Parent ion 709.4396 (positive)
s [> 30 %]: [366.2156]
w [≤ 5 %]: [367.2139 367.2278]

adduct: [2M+Na]+
formula: C20H29N3O2
instrument: Bruker timsTOF Pro 2
collision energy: stepped 20/40/60 eV
ccs: 264.0
